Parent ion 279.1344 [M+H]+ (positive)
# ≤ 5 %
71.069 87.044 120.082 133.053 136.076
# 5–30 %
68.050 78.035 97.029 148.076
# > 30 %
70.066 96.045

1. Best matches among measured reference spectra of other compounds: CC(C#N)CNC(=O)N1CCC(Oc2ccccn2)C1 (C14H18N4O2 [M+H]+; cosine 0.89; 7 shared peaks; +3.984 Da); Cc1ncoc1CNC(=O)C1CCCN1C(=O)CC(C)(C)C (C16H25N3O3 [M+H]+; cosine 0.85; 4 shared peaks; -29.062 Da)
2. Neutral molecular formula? C14H18N2O4
3. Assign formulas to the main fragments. 148.076 C9H10NO+; 96.045 C5H6NO+; 78.035 C5H4N+; 70.066 C4H8N+; 68.050 C4H6N+
4. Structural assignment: O=C(N1CCC(Oc2ccccn2)C1)C1(O)CCOC1
5. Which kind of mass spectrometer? Bruker timsTOF Pro 2
6. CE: 40 eV
7. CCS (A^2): 159.1
